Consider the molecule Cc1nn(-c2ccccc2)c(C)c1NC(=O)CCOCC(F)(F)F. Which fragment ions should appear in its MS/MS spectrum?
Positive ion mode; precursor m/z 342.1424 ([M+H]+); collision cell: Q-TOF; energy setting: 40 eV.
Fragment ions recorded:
• [77.0395, 9]
• [95.0608, 58]
• [113.0213, 39]
• [118.0656, 66]
• [130.0655, 27]
• [144.0813, 29]
• [145.0789, 9]
• [147.0923, 8]
• [154.0656, 13]
• [156.0702, 10]
• [171.0923, 100]
• [186.1032, 31]
• [187.1103, 17]
• [188.1187, 50]
• [189.1158, 8]
• [214.0979, 8]
• [224.1190, 26]
• [242.1294, 14]
• [324.1326, 9]
• [342.1428, 43]
Collision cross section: 177.3
